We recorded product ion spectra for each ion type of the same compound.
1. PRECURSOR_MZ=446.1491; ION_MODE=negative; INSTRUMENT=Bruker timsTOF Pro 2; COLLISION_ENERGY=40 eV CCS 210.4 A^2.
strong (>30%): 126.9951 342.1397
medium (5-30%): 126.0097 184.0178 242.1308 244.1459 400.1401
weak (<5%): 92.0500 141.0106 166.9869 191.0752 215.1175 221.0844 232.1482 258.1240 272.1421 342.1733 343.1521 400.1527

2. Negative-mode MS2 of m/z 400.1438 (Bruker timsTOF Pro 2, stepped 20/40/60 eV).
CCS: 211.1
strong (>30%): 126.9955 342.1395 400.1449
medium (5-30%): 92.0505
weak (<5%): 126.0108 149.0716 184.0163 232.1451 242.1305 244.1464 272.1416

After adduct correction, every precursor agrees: 401.1509 from 446.1491 as [M+HCOO]-, 401.1511 from 400.1438 as [M-H]-.
Formula: C21H24ClN3O3
Fragments: from the [M-H]- precursor, 342.1395 C19H21ClN3O-; 244.1464 C14H18N3O-; 184.0163 C8H7ClNO2-; 126.9955 C6H4ClO-; 92.0505 C6H6N-
Smiles: O=C(CN1CCC(NC(=O)COc2ccc(Cl)cc2)CC1)Nc1ccccc1
